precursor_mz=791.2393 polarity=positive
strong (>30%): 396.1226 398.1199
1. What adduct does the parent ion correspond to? [2M+H]+
2. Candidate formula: C20H18ClN5O2
3. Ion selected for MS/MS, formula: C40H37Cl2N10O4+
4. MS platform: Bruker timsTOF Pro 2
5. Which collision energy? 20 eV
6. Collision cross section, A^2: 265.9
